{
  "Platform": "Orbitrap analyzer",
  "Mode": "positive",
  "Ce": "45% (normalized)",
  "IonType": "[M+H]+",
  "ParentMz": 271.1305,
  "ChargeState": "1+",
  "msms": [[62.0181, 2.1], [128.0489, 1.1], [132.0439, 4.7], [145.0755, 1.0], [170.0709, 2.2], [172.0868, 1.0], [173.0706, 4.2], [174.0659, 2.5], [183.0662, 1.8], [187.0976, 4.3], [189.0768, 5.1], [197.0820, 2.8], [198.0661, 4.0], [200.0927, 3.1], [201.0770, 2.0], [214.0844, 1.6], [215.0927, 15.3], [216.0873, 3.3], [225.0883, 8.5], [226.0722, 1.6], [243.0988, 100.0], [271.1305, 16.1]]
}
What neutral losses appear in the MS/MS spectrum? C2H4 (ethylene) to 243.0988. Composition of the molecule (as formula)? C13H14N6O. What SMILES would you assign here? O=c1c(-c2ccn[nH]2)cc2c(C)nc(N)nc2n1CC. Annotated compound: voxtalisib.
